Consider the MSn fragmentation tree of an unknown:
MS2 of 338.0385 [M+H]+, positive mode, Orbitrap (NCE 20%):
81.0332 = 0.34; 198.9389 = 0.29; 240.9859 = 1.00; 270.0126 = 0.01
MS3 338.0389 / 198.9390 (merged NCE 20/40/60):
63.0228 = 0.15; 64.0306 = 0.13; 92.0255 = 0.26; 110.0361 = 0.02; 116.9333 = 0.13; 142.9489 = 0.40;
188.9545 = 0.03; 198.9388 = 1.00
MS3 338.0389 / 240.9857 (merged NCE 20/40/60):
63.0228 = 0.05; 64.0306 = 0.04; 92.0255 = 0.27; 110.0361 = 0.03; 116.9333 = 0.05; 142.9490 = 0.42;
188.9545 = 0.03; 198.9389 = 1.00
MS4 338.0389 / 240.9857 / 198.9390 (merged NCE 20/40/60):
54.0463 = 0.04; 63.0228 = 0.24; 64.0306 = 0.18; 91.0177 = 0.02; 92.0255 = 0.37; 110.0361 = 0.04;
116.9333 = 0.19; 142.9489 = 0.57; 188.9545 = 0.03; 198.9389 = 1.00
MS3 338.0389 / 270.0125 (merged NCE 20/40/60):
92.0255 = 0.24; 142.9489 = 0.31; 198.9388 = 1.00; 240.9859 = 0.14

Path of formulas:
C15H17BrNO3+, minus C8H13NO gives C7H4BrO2+
C15H17BrNO3+, minus C5H7NO gives C10H10BrO2+, minus C3H6 gives C7H4BrO2+
C15H17BrNO3+, minus C4H4O gives C11H13BrNO2+
{"formula": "C15H16BrNO3", "smiles": "CC(C)Oc1ccc(C(=O)NCc2ccco2)cc1Br"}
